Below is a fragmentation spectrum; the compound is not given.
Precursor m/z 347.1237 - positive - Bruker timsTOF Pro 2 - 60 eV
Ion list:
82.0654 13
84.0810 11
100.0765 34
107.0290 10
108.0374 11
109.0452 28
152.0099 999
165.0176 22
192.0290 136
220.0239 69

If [M+H]+ is correct, the neutral compound is 347.1237 - 1.0073 = 346.1164 Da.
Formula: C18H19FN2O2S, +3.7 ppm, RDBE 10 (one of 87 candidates at 10 ppm).
MS2 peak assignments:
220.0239 C11H7FNOS+, loss of C7H13NO
192.0290 C10H7FNS+, loss of C8H13NO2
100.0765 C5H10NO+, loss of C13H10FNOS; methylene-morpholinium
Annotated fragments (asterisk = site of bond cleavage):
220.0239 *C(=O)Cc1nc(-c2ccc(F)cc2)cs1
192.0290 *Cc1nc(-c2ccc(F)cc2)cs1
Annotation: O=C(Cc1nc(-c2ccc(F)cc2)cs1)N1CCOC2(CCC2)C1, C18H19FN2O2S
Some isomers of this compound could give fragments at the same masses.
